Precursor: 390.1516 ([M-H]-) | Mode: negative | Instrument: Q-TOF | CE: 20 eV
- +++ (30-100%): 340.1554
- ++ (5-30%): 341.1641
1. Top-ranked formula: C21H23F2NO4
2. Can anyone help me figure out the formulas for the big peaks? 340.1554 C20H22NO4-
3. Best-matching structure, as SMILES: COc1ccc(C(=O)NCC2(c3ccccc3)CCOCC2)c(OC(F)F)c1
